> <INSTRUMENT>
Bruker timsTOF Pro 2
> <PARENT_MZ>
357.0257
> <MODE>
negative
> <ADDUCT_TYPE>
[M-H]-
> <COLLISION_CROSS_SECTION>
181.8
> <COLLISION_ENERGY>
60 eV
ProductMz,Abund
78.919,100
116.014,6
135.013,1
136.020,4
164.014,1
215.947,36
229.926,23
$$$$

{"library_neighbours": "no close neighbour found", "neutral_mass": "358.0328", "formula": "C14H16BrFN2O3", "precursor_ion": "C14H15BrFN2O3-", "fragments": "229.926 C7H2BrFNO2-; 215.947 C7H4BrFNO-; 78.919 Br-", "smiles": "CC(C)C(C)NC(=O)Cn1c(=O)oc2cc(Br)c(F)cc21"}
